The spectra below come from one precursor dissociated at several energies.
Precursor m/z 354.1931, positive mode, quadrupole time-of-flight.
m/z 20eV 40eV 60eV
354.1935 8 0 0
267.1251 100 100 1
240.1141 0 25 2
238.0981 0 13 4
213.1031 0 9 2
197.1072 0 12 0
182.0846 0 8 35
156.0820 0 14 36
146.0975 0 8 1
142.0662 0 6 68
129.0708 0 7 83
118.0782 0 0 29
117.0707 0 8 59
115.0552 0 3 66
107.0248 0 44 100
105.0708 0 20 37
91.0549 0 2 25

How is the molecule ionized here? [M+H]+
Which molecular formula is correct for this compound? C19H23N5O2
Which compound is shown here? 3-methyl-N-[2-(3-methylphenyl)-2-(morpholin-4-yl)ethyl]-[1,2]oxazolo[5,4-d]pyrimidin-4-amine
Assigned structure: Cc1cccc(C(CNc2ncnc3onc(C)c23)N2CCOCC2)c1
